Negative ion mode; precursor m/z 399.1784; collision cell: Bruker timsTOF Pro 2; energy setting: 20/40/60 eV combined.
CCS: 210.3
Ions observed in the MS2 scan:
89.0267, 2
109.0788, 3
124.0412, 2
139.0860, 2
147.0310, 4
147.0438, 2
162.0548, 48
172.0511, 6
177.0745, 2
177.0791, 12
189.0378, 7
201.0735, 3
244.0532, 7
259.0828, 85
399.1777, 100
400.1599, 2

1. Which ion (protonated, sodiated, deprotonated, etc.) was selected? [M-H]-
2. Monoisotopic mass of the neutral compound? 400.1859
3. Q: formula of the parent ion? C19H23N6O4-
4. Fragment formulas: 259.0828 C12H11N4O3-, 177.0791 C8H9N4O-, 172.0511 C9H6N3O-, 162.0548 C9H8NO2-
5. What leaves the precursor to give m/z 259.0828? C7H12N2O
6. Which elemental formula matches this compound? C19H24N6O4
7. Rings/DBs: 11
8. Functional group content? amide, lactam, pyridine, piperazine, imidazole
9. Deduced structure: C(CC(=O)N1CCN2C(=O)CCC2C1)C(=O)Nc1ccc2c(n1)n(C)c(=O)n2C
